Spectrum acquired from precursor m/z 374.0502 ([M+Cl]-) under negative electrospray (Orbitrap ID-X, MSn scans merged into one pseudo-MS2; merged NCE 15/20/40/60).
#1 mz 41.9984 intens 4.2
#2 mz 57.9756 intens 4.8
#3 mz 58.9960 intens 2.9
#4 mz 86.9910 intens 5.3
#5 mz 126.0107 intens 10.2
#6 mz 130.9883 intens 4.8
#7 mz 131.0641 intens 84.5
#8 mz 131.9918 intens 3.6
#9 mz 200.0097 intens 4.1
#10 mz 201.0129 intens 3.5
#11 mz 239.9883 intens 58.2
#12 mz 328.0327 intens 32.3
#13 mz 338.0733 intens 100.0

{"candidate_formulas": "C15H18ClN3O2S (-0.1 ppm), C8H17F3N3O6P (+0.3 ppm), C13H11F6N3O (+0.5 ppm), C12H13N5O7 (-2.1 ppm), C9H13F3N7O2P (-3.7 ppm); 49 CHNOPSFCl formulas within 5 ppm", "formula": "C15H18ClN3O2S", "precursor_ion": "C15H18Cl2N3O2S-", "fragments": "338.0733 C15H17ClN3O2S-, 239.9883 C10H7ClNO2S-, 131.0641 C5H11N2S-, 86.9910 C3H3OS-, 57.9756 CNS-", "smiles": "CCN=C1SC(C(=O)Nc2ccc(Cl)cc2)CC(=O)N1CC"}
